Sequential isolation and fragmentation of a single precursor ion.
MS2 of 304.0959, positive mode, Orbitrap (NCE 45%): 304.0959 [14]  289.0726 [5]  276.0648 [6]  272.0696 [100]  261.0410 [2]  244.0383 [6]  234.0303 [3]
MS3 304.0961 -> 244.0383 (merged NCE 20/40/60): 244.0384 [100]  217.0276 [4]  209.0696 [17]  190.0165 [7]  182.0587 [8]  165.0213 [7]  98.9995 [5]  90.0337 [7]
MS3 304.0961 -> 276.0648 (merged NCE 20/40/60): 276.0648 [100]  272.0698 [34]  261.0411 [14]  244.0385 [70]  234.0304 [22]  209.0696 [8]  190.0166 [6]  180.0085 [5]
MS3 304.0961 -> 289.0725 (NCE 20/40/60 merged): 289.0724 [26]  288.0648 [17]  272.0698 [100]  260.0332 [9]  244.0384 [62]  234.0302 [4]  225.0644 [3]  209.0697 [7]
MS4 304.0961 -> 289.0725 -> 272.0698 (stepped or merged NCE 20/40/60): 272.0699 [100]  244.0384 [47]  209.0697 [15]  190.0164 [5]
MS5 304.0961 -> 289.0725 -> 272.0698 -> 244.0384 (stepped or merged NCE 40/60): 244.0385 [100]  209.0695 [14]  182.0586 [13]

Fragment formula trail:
C14H15ClN5O+ -(C3H8O)-> C11H7ClN5+
C14H15ClN5O+ -(C2H4)-> C12H11ClN5O+
C14H15ClN5O+ -(CH3)-> C13H12ClN5O+ -(HO)-> C13H11ClN5+ -(C2H4)-> C11H7ClN5+
{"adduct": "[M+H]+", "formula": "C14H14ClN5O", "name": "N-(5-chloro-2-methoxyphenyl)-9-ethyl-9H-purin-6-amine", "smiles": "c1(Nc2ncnc3c2ncn3CC)cc(Cl)ccc1OC"}
